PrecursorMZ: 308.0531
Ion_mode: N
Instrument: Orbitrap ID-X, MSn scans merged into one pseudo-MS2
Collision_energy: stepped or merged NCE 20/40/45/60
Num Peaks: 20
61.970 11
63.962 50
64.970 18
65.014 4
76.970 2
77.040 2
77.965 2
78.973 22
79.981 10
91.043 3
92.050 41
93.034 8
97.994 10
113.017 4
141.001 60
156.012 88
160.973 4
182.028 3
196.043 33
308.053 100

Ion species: [M-H]-
Which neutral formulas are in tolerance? C13H15N3O2S2 (-0.6 ppm), C12H17ClFNO3S (+0.7 ppm), C9H12FN3O8 (-1.5 ppm), C8H15F4N3OS2 (+3.6 ppm), C15H16ClNO2S (+4.4 ppm); 36 CHNOPSFCl formulas within 5 ppm
Give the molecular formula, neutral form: C13H15N3O2S2
Deduce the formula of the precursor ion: C13H14N3O2S2-
Q: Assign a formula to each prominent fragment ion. 196.043 C9H10NO2S-; 156.012 C6H6NO2S-; 141.001 C6H5O2S-; 79.981 H2NO2S-; 78.973 HNO2S-; 64.970 HO2S-; 63.962 O2S-; 61.970 NOS-
Q: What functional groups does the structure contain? sulfonamide; benzene ring; pyrrolidine; thiazole
Propose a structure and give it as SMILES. O=S(=O)(NC1CCN(c2nccs2)C1)c1ccccc1
